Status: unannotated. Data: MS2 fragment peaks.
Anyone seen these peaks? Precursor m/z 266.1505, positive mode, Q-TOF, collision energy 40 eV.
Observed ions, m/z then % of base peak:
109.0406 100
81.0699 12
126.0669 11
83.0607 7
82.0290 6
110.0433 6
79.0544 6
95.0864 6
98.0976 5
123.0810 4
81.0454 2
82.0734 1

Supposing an [M+H]+ ion, M works out to 266.1505 - 1.0073 = 265.1432 Da.
For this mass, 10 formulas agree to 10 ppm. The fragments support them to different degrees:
C10H20FN3O4 -2.1 ppm, 89%
C13H19N3O3 +2.2 ppm, 95%
C11H24NO4P -4.0 ppm, 85%
C7H20N7O2P +6.1 ppm, 95%
Rather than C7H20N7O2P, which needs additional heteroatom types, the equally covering C13H19N3O3 is selected (+2.2 ppm, RDBE 6).
Annotated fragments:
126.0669 C5H8N3O+, loss of C8H12O2
109.0406 C5H5N2O+, loss of C8H15NO2
95.0864 C7H11+, loss of C6H9N3O3
83.0607 C4H7N2+, loss of C9H13NO3
82.0290 C4H4NO+, loss of C9H16N2O2
81.0699 C6H9+, loss of C7H11N3O3
79.0544 C6H7+, loss of C7H13N3O3
Product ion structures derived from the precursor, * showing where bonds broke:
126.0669 *NC(=O)c1cnn(C)c1
109.0406 *C(=O)c1cnn(C)c1
95.0864 *CC1(*)CCCCC1
83.0607 *c1cnn(C)c1
Formula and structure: C13H19N3O3; Cn1cc(C(=O)NC2(CC(=O)O)CCCCC2)cn1
